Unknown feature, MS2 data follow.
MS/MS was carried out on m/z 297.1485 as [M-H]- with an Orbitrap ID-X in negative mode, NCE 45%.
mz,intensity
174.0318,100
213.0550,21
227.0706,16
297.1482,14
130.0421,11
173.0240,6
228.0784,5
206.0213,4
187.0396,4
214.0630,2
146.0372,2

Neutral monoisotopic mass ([M-H]-): 297.1485 + 1.0073 = 298.1558 Da
The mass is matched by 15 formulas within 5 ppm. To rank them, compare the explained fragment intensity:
C19H22O3 -3.8 ppm, 97%
C17H24F2S -3.0 ppm, 90%
C9H20F2N6O3 -2.4 ppm, 35%
C14H23ClN4O -0.9 ppm, 32%
m/z 130.0421 fits C9H6O- from C19H22O3 but has no sub-formula in C17H24F2S.
The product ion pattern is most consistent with C19H22O3 (mass error -3.8 ppm, RDBE 9).
Proposed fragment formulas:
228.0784 C14H12O3-, loss of C5H9
227.0706 C14H11O3-, loss of C5H10
213.0550 C13H9O3-, loss of C6H12
174.0318 C10H6O3-, loss of C9H15
173.0240 C10H5O3-, loss of C9H16
130.0421 C9H6O-, loss of C10H15O2
Fragment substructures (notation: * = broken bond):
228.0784 *CC(C)=CCc1cc2ccc(=O)oc2cc1O
227.0706 *CC(C)=CCc1cc2ccc(=O)oc2cc1O
213.0550 *C(C)=CCc1cc2ccc(=O)oc2cc1O
174.0318 *Cc1cc2ccc(=O)oc2cc1O
Any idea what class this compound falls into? Lipids and lipid-like molecules > Prenol lipids > Terpene lactones
Reported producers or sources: Peucedanum ostruthium, Philotheca tomentella, Pamburus missionis, among others
This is Ostruthin (C19H22O3): CC(C)=CCCC(C)=CCc1cc2ccc(=O)oc2cc1O
Isomeric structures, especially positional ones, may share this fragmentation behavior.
